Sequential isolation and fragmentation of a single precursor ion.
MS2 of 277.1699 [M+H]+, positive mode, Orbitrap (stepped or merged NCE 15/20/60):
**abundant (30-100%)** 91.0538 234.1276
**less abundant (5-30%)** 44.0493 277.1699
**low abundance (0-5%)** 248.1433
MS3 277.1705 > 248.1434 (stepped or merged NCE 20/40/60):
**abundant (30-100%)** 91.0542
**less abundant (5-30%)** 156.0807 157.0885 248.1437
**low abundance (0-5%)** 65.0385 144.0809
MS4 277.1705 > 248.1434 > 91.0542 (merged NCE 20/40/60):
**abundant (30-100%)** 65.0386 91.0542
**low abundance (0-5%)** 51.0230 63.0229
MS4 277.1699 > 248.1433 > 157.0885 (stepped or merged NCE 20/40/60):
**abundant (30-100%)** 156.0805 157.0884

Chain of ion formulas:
C19H21N2+ -(CH3N)-> C18H18N+ -(C11H11N)-> C7H7+
C19H21N2+ -(CH3N)-> C18H18N+ -(C7H7)-> C11H11N+
1. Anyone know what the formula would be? C19H20N2
2. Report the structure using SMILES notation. CN1CCc2c(c3ccccc3n2Cc2ccccc2)C1
3. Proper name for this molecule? Mebhydrolin
